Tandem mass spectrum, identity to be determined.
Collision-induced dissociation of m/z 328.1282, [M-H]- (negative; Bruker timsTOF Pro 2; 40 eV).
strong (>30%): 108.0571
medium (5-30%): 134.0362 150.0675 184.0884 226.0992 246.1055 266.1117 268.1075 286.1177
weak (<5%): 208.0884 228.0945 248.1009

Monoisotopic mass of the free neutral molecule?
329.1351
Determine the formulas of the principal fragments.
286.1177 C13H15F3N3O-, 184.0884 C11H10N3-, 150.0675 C7H8N3O-, 134.0362 C6H4N3O-, 108.0571 C5H6N3-
m/z 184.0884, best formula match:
C11H10N3-
Best-fit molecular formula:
C15H18F3N3O2
What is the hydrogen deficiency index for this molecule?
7
Functional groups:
amide; pyridine; trifluoromethyl
What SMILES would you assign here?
c1ccc(NC(C)=O)c(NC(=O)C2CCCC(C(F)(F)F)C2)n1
Can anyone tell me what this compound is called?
N-(3-acetamidopyridin-2-yl)-3-(trifluoromethyl)cyclohexane-1-carboxamide
